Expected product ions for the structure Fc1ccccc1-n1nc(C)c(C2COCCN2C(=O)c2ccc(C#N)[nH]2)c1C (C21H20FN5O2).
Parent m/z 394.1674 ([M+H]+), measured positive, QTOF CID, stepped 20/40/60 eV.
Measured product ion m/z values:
136.057 66
191.099 141 C11H12FN2+
192.093 24
233.110 138 C13H14FN2O+
276.153 999 C15H19FN3O+
394.168 163 C21H21FN5O2+
CCS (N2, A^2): 197.9
